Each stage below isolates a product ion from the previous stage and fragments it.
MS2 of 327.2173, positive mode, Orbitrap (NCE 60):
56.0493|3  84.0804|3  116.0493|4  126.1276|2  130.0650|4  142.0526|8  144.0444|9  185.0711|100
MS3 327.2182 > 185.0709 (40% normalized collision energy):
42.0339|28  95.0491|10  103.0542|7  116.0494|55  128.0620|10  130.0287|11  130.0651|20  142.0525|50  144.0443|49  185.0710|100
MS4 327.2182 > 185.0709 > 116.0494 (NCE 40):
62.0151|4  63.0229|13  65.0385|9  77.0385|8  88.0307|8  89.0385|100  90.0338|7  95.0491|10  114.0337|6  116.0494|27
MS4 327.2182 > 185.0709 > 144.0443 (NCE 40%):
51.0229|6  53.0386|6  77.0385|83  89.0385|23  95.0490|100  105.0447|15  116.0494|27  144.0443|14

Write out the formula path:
C19H27N4O+ -(C8H18N2)-> C11H9N2O+ -(C2H3N)-> C9H6NO+
1. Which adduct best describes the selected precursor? [M+H]+
2. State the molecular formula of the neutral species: C19H26N4O
3. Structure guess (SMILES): CC(C)N1CCC(NC(=O)c2cn(C)nc2-c2ccccc2)CC1
